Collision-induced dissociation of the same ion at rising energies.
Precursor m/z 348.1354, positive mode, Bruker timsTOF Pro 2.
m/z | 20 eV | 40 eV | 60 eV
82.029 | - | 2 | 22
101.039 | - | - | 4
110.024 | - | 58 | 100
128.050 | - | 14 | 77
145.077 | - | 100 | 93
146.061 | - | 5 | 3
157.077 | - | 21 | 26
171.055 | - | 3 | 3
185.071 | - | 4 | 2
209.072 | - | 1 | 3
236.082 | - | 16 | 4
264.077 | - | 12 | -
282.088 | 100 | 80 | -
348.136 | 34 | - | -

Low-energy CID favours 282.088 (C15H12N3O3+), whereas high-energy CID favours 110.024 (C5H4NO2+).
1. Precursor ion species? [M+H]+
2. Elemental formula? C20H17N3O3
3. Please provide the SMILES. O=C(CN1C(=O)C2C3C=CC(C3)C2C1=O)Nc1ccc2ccccc2n1
4. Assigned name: 2-{3,5-dioxo-4-azatricyclo[5.2.1.0,2,6]dec-8-en-4-yl}-N-(quinolin-2-yl)acetamide
